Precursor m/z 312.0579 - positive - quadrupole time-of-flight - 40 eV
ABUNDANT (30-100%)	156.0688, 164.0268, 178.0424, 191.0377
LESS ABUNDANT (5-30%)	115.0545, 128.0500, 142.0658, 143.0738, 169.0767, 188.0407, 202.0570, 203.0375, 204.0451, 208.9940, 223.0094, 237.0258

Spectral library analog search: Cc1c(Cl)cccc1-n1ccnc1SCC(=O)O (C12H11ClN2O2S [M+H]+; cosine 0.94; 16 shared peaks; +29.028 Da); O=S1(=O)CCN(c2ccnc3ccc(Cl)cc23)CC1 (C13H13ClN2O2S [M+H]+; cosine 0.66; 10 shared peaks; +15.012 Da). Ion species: [M+H]+. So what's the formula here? C13H14ClN3O2S. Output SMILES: c1ccc(-n2ccnc2SCC(=O)NOC)c(C)c1Cl.
